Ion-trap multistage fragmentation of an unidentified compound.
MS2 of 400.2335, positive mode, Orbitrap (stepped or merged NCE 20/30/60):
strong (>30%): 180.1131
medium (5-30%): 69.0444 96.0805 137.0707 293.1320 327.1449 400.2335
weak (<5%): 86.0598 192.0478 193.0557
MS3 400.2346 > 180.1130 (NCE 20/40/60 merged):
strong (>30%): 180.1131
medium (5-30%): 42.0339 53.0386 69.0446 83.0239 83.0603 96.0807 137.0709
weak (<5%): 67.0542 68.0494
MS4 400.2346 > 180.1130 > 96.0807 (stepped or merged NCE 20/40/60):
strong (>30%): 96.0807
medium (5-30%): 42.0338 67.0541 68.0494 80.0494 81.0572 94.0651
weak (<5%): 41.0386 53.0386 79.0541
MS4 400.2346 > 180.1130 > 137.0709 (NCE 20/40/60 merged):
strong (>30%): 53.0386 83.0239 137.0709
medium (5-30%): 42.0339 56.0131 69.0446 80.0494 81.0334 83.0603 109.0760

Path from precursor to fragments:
C21H30N5O3+ -(C12H16N2O2)-> C9H14N3O+ -(C3H4N2O)-> C6H10N+
C21H30N5O3+ -(C12H16N2O2)-> C9H14N3O+ -(C2H5N)-> C7H9N2O+
Fragmented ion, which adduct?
[M+H]+
Anyone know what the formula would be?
C21H29N5O3
Q: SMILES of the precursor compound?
Cc1noc(C2CCN(CC(=O)Nc3ccccc3C(=O)NCC(C)C)CC2)n1
